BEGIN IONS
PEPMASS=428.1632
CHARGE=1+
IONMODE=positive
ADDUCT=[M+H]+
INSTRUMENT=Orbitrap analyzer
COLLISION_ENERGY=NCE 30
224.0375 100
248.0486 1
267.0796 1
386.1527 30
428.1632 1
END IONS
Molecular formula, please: C22H25N3O4S. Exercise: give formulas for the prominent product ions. 386.1527 C20H24N3O3S+; 224.0375 C10H10NO3S+. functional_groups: amide, ketone, aniline nitrogen, sulfonamide, benzene ring, piperazine. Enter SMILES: CC(=O)c1ccc(N2CCN(C(=O)c3cccc(N4CCCS4(=O)=O)c3)CC2)cc1.
